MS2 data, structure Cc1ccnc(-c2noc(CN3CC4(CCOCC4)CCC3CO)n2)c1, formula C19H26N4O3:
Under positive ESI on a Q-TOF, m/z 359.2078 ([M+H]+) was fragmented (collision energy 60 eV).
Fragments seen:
Mass | Relative intensity % | annotation
:--- | :--- | :---
79.0547 | 17 | C6H7+
81.0704 | 12 | C6H9+
88.0763 | 100 | C4H10NO+
91.0546 | 14 | C7H7+
93.0704 | 10 | C7H9+
109.0653 | 28 | C7H9O+
154.1230 | 13 | C9H16NO+
198.1491 | 57 | C11H20NO2+
Ion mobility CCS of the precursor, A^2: 184.9
